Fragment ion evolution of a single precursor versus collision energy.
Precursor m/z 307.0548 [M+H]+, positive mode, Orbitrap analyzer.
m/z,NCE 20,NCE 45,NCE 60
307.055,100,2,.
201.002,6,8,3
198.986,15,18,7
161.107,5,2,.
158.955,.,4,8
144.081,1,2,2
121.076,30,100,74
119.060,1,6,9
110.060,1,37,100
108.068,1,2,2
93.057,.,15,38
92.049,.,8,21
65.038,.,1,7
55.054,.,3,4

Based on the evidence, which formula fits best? C13H15BrN4. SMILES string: C1(Cn2cc(Br)cn2)CN(Cc2ccccn2)C1.
